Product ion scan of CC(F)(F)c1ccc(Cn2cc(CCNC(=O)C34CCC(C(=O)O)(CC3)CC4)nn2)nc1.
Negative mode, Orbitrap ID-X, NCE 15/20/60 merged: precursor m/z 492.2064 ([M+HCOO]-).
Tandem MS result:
446.2009/100, 169.0765/54, 196.0973/18, 189.0827/18, 66.0344/7, 426.1946/6, 406.1884/6, 116.0501/5, 208.0972/5, 209.1050/3, 44.9977/3, 141.0453/2, 143.0609/2, 153.0916/2
